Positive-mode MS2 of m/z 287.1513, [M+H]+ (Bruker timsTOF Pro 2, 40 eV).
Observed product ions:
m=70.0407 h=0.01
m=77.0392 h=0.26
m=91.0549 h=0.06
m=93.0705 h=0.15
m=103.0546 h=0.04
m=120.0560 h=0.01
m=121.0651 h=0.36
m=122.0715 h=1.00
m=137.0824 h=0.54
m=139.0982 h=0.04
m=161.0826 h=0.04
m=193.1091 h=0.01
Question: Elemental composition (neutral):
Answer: C15H18N4O2
Question: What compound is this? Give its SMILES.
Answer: CC(Oc1ccccc1)C(=O)NC1CCCn2ncnc21
